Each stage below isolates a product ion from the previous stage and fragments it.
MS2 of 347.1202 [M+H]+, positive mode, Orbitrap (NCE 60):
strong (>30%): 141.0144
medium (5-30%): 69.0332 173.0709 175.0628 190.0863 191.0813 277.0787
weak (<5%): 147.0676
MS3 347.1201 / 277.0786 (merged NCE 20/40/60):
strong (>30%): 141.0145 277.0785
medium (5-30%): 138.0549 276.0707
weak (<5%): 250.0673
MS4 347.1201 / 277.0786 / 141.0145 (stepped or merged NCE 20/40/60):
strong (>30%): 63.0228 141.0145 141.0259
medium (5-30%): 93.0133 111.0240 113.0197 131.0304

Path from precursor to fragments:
C18H17F2N2O3+, minus C4H6O gives C14H11F2N2O2+, minus C7H8N2O gives C7H3F2O+
formula: C18H16F2N2O3
smiles: c1(F)cccc(F)c1C(=O)Nc1ccc(OC)c(N2CCCC2=O)c1
